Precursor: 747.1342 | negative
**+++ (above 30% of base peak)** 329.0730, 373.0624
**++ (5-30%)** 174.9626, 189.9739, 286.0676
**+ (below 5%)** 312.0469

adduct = [2M-H]-
formula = C15H19ClN2O5S
precursor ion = C30H37Cl2N4O10S2-
fragments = 329.0730 C14H18ClN2O3S-, 286.0676 C13H17ClNO2S-, 174.9626 C6H4ClO2S-
smiles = O=S(=O)(c1ccc(C(=O)O)c(Cl)c1)N1CCCC(CC(N)=O)CC1
instrument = Bruker timsTOF Pro 2
collision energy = 20/40/60 eV combined
ccs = 251.3
